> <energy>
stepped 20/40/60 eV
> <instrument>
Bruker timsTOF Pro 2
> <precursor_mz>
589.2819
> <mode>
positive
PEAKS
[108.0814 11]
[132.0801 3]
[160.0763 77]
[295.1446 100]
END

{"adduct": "[2M+H]+", "formula": "C18H18N2O2", "fragments": "295.1446 C18H19N2O2+; 160.0763 C10H10NO+; 108.0814 C7H10N+", "smiles": "CN(C(=O)C1CC(=O)N(C)c2ccccc21)c1ccccc1", "name": "N,1-dimethyl-2-oxo-N-phenyl-1,2,3,4-tetrahydroquinoline-4-carboxamide"}
